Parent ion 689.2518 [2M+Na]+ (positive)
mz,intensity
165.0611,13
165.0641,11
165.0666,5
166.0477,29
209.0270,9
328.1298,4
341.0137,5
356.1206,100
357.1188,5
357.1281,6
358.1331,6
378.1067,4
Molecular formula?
C16H19N3O5
Formula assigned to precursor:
C32H38N6NaO10+
Calc. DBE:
9
Can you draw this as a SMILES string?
COc1cc(-c2noc(CN3CCOCC3C(=O)O)n2)ccc1C
So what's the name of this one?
4-{[3-(3-methoxy-4-methylphenyl)-1,2,4-oxadiazol-5-yl]methyl}morpholine-3-carboxylic acid
Which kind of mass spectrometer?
Bruker timsTOF Pro 2
Energy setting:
40 eV
CCS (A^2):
244.2
